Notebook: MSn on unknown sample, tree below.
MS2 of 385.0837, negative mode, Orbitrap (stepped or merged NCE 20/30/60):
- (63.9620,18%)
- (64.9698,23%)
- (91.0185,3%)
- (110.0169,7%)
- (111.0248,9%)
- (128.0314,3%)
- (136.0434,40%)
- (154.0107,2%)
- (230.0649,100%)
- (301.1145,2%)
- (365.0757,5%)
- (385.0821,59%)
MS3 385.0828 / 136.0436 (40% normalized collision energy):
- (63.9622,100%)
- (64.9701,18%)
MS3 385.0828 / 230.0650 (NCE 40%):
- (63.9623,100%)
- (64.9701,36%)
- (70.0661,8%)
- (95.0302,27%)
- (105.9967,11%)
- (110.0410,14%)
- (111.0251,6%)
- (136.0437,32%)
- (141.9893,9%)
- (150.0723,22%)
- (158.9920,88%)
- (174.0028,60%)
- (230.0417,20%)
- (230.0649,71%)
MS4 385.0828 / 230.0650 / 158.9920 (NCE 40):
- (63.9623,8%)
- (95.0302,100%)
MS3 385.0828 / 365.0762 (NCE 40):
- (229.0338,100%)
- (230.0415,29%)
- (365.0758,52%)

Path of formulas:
C17H16F3N2O3S-, minus C13H6F3NO gives C4H10NO2S-
C17H16F3N2O3S-, minus FH gives C17H15F2N2O3S-
{"adduct": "[M-H]-", "formula": "C17H17F3N2O3S", "smiles": "CCC(C)NS(=O)(=O)c1ccc(F)c(C(=O)Nc2ccc(F)c(F)c2)c1"}
